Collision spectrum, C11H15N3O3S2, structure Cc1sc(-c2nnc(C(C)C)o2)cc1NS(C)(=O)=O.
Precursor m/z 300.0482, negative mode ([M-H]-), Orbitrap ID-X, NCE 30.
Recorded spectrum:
150.012,100; 78.985,49; 228.997,43; 63.962,8; 111.055,6; 300.046,4
